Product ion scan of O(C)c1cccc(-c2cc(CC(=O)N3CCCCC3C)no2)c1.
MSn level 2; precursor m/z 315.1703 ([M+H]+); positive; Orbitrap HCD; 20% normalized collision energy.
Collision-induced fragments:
Major [above 30% of base peak]: 315.170 [C18H23N2O3+] | Moderate [5-30%]: 100.112 [C6H14N+]; 126.091 [C7H12NO+]; 216.066 [C12H10NO3+] | Minor [below 5%]: 83.085 [C6H11+]; 188.071 [C11H10NO2+]; 233.092 [C12H13N2O3+]; 245.092 [C13H13N2O3+]
